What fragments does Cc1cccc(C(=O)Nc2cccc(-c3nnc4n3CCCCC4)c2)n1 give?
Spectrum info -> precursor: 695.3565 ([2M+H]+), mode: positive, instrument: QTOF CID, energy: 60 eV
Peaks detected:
high, above 30% of base peak: 348.183. mid, 5-30%: 255.125. low, below 5%: 92.050.
Collision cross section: 269.5
